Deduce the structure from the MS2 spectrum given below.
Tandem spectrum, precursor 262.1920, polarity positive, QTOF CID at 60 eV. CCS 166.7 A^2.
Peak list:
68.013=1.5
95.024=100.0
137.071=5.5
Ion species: [M+H-H2O]+
Neutral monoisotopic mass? 279.1947
Ion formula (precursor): C15H24N3O+
What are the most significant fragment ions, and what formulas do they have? 137.071 C7H9N2O+; 95.024 C4H3N2O+
How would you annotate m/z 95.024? C4H3N2O+
How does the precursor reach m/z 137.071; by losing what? C8H15N
Formula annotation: C15H25N3O2
Ring/double-bond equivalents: 5
Predicted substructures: amide; alcohol; pyrazole
2D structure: CCCn1cc(C(=O)NCC2(O)CCCC2(C)C)cn1
